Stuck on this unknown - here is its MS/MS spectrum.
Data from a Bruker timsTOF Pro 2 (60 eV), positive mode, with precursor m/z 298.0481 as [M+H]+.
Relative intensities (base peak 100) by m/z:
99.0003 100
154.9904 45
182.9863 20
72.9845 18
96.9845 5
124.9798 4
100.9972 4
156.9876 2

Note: [M+H]+ assumed; M = 298.0481 - 1.0073 = 297.0408 Da.
Elemental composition C13H12ClNO5 (+1.4 ppm, RDBE 8), picked from 58 formulas within 10 ppm.
The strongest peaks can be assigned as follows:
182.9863 C8H4ClO3+, loss of C5H9NO2
154.9904 C7H4ClO2+, loss of C6H9NO3
124.9798 C6H2ClO+, loss of C7H11NO4
99.0003 C5H4Cl+, loss of C8H9NO5
96.9845 C5H2Cl+, loss of C8H11NO5
The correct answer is (2R)-1-(7-chloro-1,3-dioxaindane-5-carbonyl)pyrrolidine-2-carboxylic acid, C13H12ClNO5, SMILES O=C(O)C1CCCN1C(=O)c1cc(Cl)c2c(c1)OCO2.
